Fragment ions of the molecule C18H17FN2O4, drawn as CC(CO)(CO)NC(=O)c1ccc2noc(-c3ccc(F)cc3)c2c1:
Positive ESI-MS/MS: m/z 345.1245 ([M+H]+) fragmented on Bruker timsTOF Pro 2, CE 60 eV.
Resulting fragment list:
5-30% at m/z 212.0514	183.0484	133.0451	123.0247	95.0299.
above 30% of base peak at m/z 184.0564	158.0432	157.0457.
